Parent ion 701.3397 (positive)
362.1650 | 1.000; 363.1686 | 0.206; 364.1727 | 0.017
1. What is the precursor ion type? [2M+Na]+
2. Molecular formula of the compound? C17H23F2N3O2
3. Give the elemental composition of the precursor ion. C34H46F4N6NaO4+
4. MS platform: Bruker timsTOF Pro 2
5. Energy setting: 40 eV
6. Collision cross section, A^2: 247.5
